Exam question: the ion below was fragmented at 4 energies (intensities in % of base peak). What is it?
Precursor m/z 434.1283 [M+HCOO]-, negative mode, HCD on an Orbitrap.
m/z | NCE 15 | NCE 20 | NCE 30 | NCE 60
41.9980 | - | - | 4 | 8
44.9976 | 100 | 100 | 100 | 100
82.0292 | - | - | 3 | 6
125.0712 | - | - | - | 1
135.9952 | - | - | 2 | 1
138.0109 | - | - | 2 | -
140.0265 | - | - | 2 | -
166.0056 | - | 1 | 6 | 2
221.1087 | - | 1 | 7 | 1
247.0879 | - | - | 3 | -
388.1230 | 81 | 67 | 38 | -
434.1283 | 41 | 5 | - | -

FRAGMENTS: 388.1230 C20H20ClFN3O2-
FORMULA: C20H21ClFN3O2
SMILES: O=C(NCc1ccc(Cl)cc1)NCC1CC(=O)N(Cc2ccc(F)cc2)C1
